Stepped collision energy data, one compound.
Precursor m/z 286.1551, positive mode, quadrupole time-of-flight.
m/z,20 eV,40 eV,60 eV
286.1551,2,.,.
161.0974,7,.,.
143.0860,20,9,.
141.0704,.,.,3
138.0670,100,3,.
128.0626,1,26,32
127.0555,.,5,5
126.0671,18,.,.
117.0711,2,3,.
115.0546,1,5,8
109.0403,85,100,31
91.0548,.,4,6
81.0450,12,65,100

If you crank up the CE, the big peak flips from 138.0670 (C6H8N3O+) to 81.0450 (C4H5N2+).
adduct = [M+H]+
formula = C16H19N3O2
smiles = O=C(Cc1ccn[nH]1)NCC1CCOC1c1ccccc1
